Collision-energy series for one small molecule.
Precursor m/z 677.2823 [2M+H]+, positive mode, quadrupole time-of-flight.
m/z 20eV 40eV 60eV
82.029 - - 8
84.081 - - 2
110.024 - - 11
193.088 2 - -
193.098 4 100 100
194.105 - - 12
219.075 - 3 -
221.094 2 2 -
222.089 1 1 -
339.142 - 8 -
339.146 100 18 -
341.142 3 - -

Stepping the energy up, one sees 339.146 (C18H19N4O3+) lose its lead to 193.098 (C10H13N2O2+).
Deduce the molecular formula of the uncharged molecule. C18H18N4O3
Inferred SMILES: Cc1cc(C(=O)N2CCCCC2c2nc(-c3ccccc3)no2)on1
